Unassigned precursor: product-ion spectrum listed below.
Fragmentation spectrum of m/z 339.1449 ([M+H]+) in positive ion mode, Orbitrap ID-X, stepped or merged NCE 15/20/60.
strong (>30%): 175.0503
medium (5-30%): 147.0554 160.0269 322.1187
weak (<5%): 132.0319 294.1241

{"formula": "C18H18N4O3", "smiles": "COc1ccn2ncc(C(=O)NC(Cc3ccccc3)C(N)=O)c2c1"}
